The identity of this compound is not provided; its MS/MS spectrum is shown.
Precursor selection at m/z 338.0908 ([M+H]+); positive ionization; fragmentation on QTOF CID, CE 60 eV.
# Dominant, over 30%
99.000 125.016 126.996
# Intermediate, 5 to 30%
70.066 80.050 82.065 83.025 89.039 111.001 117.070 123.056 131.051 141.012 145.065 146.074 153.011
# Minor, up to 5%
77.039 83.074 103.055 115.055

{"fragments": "153.011 C8H6ClO+; 145.065 C10H9O+; 131.051 C9H7O+; 126.996 C6H4ClO+; 125.016 C7H6Cl+; 111.001 C6H4Cl+; 99.000 C5H4Cl+; 83.025 C3H3N2O+", "diagnostic_ions": "125.016 = chlorobenzyl; 70.066 = pyrrolinium (proline/pyrrolidine immonium)", "formula": "C15H16ClN3O4", "rdbe": "9", "groups": "amide, benzene ring, pyrrolidine, aryl chloride", "smiles": "Cc1nn(CC(=O)N2CCC(Oc3ccc(Cl)cc3)C2)c(=O)o1"}
